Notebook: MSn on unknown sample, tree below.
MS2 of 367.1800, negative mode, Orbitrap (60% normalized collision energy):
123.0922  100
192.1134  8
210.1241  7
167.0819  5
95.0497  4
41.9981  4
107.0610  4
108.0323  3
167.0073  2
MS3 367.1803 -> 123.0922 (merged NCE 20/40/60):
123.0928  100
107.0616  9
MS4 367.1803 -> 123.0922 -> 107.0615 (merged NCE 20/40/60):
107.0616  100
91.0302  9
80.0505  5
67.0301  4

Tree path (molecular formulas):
C17H27N4O3S- -(C10H16N2O3S)-> C7H11N2- -(CH4)-> C6H7N2-
Which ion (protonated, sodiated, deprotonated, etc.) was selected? [M-H]-
Molecular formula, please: C17H28N4O3S
Proposed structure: CN=S1(=O)CCC2(CC1)CN(C(=O)c1nc[nH]c1C(C)(C)C)CCO2
